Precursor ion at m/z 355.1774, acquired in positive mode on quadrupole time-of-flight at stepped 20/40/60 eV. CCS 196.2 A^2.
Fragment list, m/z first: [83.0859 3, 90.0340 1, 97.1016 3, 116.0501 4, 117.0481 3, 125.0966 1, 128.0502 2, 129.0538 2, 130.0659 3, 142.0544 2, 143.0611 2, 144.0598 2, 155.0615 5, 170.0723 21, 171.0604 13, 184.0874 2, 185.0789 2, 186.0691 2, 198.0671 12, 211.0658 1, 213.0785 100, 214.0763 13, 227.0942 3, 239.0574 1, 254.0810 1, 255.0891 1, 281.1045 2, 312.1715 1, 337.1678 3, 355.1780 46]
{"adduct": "[M+H]+", "formula": "C19H22N4O3", "smiles": "CC(C)(C)CC(O)Cc1nc(-c2ccc(Oc3ncccn3)cc2)no1"}
